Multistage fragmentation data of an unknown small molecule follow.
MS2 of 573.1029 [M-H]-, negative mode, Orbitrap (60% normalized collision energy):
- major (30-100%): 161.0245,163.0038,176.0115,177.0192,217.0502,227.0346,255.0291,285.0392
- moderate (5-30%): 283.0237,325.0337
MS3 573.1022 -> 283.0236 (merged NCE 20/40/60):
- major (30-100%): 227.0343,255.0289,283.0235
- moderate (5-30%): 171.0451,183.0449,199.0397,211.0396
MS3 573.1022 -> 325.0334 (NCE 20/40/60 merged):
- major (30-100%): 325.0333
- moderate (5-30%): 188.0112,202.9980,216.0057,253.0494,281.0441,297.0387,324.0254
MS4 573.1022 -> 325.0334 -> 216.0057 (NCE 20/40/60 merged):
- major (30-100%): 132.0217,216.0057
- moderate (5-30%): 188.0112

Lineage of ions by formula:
C30H21O12- -(C15H14O6)-> C15H7O6-
C30H21O12- -(C13H12O5)-> C17H9O7- -(C6H5O2)-> C11H4O5-
1. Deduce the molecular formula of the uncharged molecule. C30H22O12
2. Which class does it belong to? 2-arylbenzofuran flavonoids
3. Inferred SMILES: O=C1Oc2cc(O)c3c(c2C12c1c(O)cc(O)cc1OC2c1ccc(O)c(O)c1)OC(c1ccc(O)c(O)c1)C(O)C3
